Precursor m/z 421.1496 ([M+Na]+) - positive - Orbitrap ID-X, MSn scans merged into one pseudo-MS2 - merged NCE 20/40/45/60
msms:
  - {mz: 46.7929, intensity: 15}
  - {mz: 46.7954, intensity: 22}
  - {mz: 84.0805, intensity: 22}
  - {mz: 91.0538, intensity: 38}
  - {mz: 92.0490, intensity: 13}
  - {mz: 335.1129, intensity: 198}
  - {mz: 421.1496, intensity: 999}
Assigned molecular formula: C19H27ClN2O5
Telltale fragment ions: 91.0538 = benzyl/tropylium
Identify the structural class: Peptidomimetics / Hybrid peptides
Annotated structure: COC(=O)CC(NC(=O)C(NC(=O)OC(C)C)C(C)C)c1ccc(Cl)cc1
Proper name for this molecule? (S,S)-Valifenalate
